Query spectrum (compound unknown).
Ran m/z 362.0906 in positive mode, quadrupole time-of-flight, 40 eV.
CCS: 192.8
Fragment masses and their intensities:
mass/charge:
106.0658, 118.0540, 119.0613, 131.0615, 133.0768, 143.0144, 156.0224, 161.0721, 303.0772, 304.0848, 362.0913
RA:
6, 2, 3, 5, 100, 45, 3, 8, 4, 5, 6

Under [M+H]+, neutral M equals 362.0906 - 1.0073 = 361.0833 Da.
Taking C17H16ClN3O4 from the 113 candidates at 10 ppm (+1.1 ppm error, RDBE 11).
Interpretation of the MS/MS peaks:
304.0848 C15H15ClN3O2+, loss of C2H2O2
156.0224 C7H7ClNO+, loss of C10H10N2O3
133.0768 C8H9N2+, loss of C9H8ClNO4
106.0658 C7H8N+, loss of C10H9ClN2O4
Candidate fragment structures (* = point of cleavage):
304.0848 *Oc1ccc(NC(=O)C2CCc3ncncc3C2)cc1Cl
156.0224 *COc1ccc(N*)cc1Cl
133.0768 *C1CCc2ncncc2C1
Matched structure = 2-[2-chloro-4-(5,6,7,8-tetrahydroquinazoline-6-amido)phenoxy]acetic acid, C17H16ClN3O4, O=C(O)COc1ccc(NC(=O)C2CCc3ncncc3C2)cc1Cl
